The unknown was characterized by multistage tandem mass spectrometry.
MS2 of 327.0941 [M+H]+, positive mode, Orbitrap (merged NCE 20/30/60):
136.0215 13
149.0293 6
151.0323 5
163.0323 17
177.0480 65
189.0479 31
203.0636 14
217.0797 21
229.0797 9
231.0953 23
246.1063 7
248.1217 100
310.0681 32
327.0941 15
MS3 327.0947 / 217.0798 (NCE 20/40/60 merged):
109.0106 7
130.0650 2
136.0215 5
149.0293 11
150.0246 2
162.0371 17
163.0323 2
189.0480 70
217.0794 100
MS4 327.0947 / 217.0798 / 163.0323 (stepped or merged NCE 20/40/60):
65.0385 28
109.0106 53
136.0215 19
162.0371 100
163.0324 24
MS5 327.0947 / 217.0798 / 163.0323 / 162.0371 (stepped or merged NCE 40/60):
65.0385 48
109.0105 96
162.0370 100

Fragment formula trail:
C13H19N4O2S2+, minus CH6N2O2S gives C12H13N2S+, minus C4H6 gives C8H7N2S+
- Deduce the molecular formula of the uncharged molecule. C13H18N4O2S2
- Deduced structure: c1cccc2nc(N3CCCC(CNS(N)(=O)=O)C3)sc12
